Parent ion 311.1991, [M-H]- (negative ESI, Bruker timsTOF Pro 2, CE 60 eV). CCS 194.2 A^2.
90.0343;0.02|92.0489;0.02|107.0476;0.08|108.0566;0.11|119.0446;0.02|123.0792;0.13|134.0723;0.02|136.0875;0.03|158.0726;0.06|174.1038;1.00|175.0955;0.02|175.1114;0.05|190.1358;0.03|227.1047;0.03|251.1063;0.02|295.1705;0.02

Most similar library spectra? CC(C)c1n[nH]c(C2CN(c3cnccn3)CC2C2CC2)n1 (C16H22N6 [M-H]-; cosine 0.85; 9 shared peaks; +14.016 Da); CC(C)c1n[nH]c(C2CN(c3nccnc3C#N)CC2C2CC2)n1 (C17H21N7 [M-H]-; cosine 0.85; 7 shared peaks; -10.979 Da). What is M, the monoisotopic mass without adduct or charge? 312.2062. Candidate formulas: C19H27F3 (-0.3 ppm), C17H24N6 (+0.4 ppm), C13H29FN2O5 (+1.0 ppm), C10H29N6O3P (+8.0 ppm); 17 CHNOPSFCl formulas within 10 ppm. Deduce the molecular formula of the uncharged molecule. C17H24N6. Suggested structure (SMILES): Cc1nccnc1N1CC(c2nc(C(C)C)n[nH]2)C(C2CC2)C1. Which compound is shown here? 2-[(3R,4R)-3-cyclopropyl-4-[3-(propan-2-yl)-1H-1,2,4-triazol-5-yl]pyrrolidin-1-yl]-3-methylpyrazine.
